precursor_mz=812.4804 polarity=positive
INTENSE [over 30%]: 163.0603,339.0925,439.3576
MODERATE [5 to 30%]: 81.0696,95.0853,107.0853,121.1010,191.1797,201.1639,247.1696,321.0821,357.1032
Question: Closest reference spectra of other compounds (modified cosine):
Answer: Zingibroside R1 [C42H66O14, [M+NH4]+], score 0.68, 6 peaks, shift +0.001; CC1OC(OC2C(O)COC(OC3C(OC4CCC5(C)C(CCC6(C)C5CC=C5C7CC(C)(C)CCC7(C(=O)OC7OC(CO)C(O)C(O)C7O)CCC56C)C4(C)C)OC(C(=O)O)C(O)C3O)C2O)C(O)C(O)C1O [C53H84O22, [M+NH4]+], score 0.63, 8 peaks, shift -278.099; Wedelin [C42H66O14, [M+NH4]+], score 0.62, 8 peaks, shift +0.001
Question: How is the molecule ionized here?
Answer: [M+NH4]+
Question: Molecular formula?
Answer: C42H66O14
Question: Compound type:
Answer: Terpene glycosides
Question: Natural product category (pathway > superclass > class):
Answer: Terpenoids; Triterpenoids; Oleanane triterpenoids
Question: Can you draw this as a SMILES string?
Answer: CC12CCC3C(C)(C)C(OC4OC(C(=O)O)C(O)C(OC5OC(CO)C(O)C(O)C5O)C4O)CCC3(C)C1CC=C1C3CC(C)(C)CCC3(C(=O)O)CCC12C
Question: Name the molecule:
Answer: Calenduloside G
Question: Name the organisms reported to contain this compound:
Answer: Aralia elata, Aralia armata
Question: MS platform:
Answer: Orbitrap ID-X
Question: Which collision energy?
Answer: NCE 15/20/60 merged
